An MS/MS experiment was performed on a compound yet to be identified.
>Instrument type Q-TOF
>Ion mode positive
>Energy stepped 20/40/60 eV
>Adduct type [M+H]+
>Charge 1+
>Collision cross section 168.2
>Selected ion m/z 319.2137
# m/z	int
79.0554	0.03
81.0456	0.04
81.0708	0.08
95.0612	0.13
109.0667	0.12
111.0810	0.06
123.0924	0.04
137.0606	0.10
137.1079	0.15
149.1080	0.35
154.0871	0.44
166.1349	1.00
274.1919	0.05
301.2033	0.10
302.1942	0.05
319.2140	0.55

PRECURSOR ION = C17H27N4O2+
FORMULA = C17H26N4O2
RDBE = 7
GROUPS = amide, lactam, pyrazole
SMILES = CC1(C)Cc2[nH]ncc2CN(C(=O)CCC2(C)CCC(=O)N2)C1
